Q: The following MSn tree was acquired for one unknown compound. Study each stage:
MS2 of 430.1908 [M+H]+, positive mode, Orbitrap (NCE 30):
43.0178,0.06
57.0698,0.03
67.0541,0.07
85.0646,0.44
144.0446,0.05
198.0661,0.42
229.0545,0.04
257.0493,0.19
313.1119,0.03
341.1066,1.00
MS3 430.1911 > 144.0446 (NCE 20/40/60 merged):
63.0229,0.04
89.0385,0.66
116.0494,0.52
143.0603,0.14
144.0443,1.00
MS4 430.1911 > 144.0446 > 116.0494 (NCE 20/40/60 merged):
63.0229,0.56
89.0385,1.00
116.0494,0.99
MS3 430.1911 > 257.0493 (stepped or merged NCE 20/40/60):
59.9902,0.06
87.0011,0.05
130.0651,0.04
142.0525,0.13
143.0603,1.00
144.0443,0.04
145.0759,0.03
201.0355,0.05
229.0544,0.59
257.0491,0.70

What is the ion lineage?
C21H28N5O3S+ -(C9H19NO2)-> C12H9N4OS+
Formula	C21H27N5O3S
Smiles	COCCCNC(=O)CSc1nnc(-c2c[nH]c3ccccc23)n1CC1CCCO1
